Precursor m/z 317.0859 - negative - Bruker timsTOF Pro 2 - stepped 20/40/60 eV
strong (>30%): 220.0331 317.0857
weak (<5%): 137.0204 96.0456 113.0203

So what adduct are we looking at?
[M-H]-
Formula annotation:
C15H12F2N4O2
State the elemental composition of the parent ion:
C15H11F2N4O2-
Assign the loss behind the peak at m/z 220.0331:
C5H7NO
Can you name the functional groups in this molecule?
amide, benzene ring, pyrazole, aryl fluoride
Canonical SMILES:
Cc1nc(C)c(C(=O)Nc2cc(-c3c(F)cccc3F)[nH]n2)o1
